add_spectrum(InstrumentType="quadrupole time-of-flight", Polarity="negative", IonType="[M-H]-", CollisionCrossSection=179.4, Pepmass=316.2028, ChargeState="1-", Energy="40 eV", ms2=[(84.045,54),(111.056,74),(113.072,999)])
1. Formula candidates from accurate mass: C18H27N3O2 (-0.8 ppm), C15H28FN3O3 (-4.4 ppm), C17H32ClNO2 (-6.6 ppm); 11 CHNOPSFCl formulas within 10 ppm
2. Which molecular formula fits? C18H27N3O2
3. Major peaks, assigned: 113.072 C5H9N2O-, 111.056 C5H7N2O-, 84.045 C4H6NO-
4. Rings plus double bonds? 7
5. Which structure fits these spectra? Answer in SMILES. CCC(CC)C(NC(=O)NCC1CCC(=O)N1)c1ccccc1
6. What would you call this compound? 1-(2-ethyl-1-phenylbutyl)-3-[(5-oxopyrrolidin-2-yl)methyl]urea
